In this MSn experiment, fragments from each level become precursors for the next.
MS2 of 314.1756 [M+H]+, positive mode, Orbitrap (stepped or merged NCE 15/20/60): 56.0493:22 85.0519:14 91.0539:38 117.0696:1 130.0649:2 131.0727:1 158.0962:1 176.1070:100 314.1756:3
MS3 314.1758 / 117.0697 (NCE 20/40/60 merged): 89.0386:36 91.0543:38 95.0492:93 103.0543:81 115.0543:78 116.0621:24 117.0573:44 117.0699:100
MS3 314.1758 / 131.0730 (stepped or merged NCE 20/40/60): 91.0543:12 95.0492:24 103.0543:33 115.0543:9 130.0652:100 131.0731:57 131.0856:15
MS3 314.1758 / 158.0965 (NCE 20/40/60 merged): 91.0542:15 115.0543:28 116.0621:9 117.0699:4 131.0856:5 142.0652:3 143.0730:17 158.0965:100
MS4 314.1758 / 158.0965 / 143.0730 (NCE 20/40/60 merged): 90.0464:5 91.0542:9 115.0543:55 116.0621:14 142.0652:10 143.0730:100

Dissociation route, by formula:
C19H24NO3+, minus C10H15NO3 gives C9H9+
C19H24NO3+, minus C10H15O3 gives C9H9N+
C19H24NO3+, minus C8H12O3 gives C11H12N+, minus CH3 gives C10H9N+
Question: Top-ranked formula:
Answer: C19H23NO3
Question: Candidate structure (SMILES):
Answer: CCOc1ccccc1OC(c1ccccc1)C1CNCCO1
Question: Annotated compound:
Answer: Reboxetine
